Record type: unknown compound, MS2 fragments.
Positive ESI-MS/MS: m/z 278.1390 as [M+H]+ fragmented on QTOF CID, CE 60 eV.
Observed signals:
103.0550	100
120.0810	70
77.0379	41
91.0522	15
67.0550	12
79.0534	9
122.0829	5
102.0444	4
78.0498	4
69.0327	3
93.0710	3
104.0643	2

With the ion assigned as [M+H]+, the free molecule has mass 278.1390 - 1.0073 = 277.1317.
15 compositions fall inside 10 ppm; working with C15H19NO4 (+1.1 ppm; RDBE 7).
With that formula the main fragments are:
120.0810 C8H10N+, loss of C7H10O4; phenylalanine immonium
103.0550 C8H7+, loss of C7H13NO4
79.0534 C6H7+, loss of C9H13NO4
77.0379 C6H5+, loss of C9H15NO4; phenyl
67.0550 C5H7+, loss of C10H13NO4
Q: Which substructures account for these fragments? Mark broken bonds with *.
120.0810 *NC(*)Cc1ccccc1
103.0550 *C(*)Cc1ccccc1
79.0534 *c1ccccc1
77.0379 *c1ccccc1
With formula C15H19NO4, the structure that explains the spectrum is O=C(NC(Cc1ccccc1)C(=O)O)C1CCOCC1.
